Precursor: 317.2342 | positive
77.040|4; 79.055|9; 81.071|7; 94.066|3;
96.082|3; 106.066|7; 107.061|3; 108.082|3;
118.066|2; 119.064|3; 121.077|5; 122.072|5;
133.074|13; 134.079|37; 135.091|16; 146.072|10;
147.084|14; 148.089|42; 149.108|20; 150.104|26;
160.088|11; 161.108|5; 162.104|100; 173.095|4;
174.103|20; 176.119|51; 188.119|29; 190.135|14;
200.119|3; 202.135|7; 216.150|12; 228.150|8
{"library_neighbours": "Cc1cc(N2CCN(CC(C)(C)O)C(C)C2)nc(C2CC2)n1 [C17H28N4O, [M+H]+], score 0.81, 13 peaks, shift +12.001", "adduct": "[M+H]+", "neutral_mass": "316.2263", "candidate_formulas": "C18H28N4O (+1.9 ppm), C18H36S2 (+3.4 ppm), C17H33ClN2O (-3.9 ppm), C11H25FN10 (+6.8 ppm); 10 CHNOPSFCl formulas within 10 ppm", "formula": "C18H28N4O", "fragments": "188.119 C11H14N3+; 176.119 C10H14N3+; 174.103 C10H12N3+; 162.104 C9H12N3+; 150.104 C8H12N3+; 149.108 C9H13N2+; 148.089 C8H10N3+; 135.091 C8H11N2+", "smiles": "CC(C)(CC1CCCN(c2ncnc3c2CCCC3)C1)C(N)=O", "name": "2,2-dimethyl-3-[1-(5,6,7,8-tetrahydroquinazolin-4-yl)piperidin-3-yl]propanamide", "instrument": "Bruker timsTOF Pro 2", "collision_energy": "60 eV", "ccs": "176.2"}
